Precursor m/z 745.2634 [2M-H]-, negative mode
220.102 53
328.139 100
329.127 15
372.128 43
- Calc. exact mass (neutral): 373.1359
- Assigned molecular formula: C17H24FNO5S
- Calc. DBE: 6
- Give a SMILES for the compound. O=C(O)c1cc(C)cc(S(=O)(=O)N2CCC(OCC(C)C)CC2)c1F
- Instrument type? Bruker timsTOF Pro 2
- Collision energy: stepped 20/40/60 eV
- Collision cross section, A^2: 277.1
